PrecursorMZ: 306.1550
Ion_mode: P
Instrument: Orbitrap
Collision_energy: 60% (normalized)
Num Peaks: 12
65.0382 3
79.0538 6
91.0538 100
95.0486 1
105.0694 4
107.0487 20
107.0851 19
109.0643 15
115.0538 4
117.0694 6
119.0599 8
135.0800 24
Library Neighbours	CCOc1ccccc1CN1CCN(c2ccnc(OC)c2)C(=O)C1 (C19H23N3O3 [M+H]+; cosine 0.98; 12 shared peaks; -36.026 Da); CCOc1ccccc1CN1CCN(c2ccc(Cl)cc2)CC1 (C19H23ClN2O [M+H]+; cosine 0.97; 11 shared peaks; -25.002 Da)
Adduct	[M+H]+
Candidate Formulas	C9H20ClN9O (-0.7 ppm), C13H23NO7 (+0.9 ppm), C11H23ClF3N3O (-1.5 ppm), C14H27NO2S2 (-2.0 ppm), C14H19N5O3 (-3.5 ppm); 10 CHNOPSFCl formulas within 5 ppm
Formula	C14H19N5O3
Fragments	135.0800 C9H11O+; 109.0643 C7H9O+; 107.0851 C8H11+; 107.0487 C7H7O+; 91.0538 C7H7+
Groups	amide; secondary amine; benzene ring
Smiles	c1cccc(CNCCNC(=O)c2nonc2N)c1OCC
